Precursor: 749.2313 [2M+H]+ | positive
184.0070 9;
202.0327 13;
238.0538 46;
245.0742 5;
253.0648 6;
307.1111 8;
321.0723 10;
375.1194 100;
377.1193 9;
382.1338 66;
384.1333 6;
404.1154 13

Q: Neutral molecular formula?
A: C16H20F2N2O4S
Q: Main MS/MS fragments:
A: 307.1111 C15H19N2O3S+; 245.0742 C13H13N2OS+
Q: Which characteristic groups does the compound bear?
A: amide; sulfonamide; benzene ring; pyrrolidine
Q: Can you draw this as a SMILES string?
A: C1CN(C(=O)c2cccc(S(=O)(=O)NCC3CC3)c2)CC1OC(F)F
Q: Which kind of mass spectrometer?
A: Bruker timsTOF Pro 2
Q: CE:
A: 20/40/60 eV combined
Q: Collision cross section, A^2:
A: 254.1
